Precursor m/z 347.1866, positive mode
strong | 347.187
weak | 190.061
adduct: [M+H]+
candidate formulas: C21H22N4O (-0.1 ppm), C14H28F2O7 (-2.8 ppm), C18H23FN4O2 (-3.4 ppm), C10H24F2N6O5 (+4.9 ppm); 24 CHNOPSFCl formulas within 5 ppm
formula: C21H22N4O
rdbe: 13
instrument: Orbitrap ID-X
collision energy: NCE 20%
